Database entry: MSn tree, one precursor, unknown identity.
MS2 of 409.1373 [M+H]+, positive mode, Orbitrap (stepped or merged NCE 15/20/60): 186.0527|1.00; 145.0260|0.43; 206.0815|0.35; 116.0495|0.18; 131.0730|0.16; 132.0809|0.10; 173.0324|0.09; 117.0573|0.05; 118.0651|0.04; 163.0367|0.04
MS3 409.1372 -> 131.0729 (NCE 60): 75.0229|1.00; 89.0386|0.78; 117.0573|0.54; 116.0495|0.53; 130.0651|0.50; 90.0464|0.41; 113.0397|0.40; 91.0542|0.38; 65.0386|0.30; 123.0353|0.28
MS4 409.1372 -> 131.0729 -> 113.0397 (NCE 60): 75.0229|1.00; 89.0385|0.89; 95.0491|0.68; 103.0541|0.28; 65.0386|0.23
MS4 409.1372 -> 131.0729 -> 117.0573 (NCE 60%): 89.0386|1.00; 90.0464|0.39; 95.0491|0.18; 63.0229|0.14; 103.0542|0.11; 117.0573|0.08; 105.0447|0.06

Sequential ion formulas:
C20H20F3N2O4+ -(C11H11F3NO4)-> C9H9N+ -(CH2)-> C8H7N+
1. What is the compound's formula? C20H19F3N2O4
2. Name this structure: Trifloxystrobin
3. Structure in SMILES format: CON=C(C(=O)OC)c1ccccc1CON=C(C)c1cccc(C(F)(F)F)c1
